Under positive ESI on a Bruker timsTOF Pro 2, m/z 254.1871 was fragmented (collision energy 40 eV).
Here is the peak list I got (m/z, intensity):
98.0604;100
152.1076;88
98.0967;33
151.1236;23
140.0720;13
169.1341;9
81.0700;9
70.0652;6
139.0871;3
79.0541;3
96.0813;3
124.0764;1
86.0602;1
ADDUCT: [M+H]+
FORMULA: C13H23N3O2
SMILES: NCC1CCCCN1C(=O)CCN1CCCC1=O
